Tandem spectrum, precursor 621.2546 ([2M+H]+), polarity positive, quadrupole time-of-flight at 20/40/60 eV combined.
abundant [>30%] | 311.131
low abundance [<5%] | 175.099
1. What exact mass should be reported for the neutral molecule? 310.1230
2. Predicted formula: C17H15FN4O
3. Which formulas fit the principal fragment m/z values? 311.131 C17H16FN4O+
4. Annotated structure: n1(C)cnnc1-c1cccc(NC(=O)Cc2ccccc2F)c1
